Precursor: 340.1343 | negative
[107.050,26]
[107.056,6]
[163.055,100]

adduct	[M-H]-
candidate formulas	C15H20F5NO2 (+0.5 ppm), C15H23N3O4S (+1.9 ppm), C12H19N7O5 (-9.4 ppm); 53 CHNOPSFCl formulas within 10 ppm
formula	C15H23N3O4S
fragments	107.050 C7H7O-
smiles	N1(S(C)(=O)=O)CCN(C(=O)NCCOc2ccc(C)cc2)CC1
instrument	Bruker timsTOF Pro 2
collision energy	20 eV
ccs	184.9
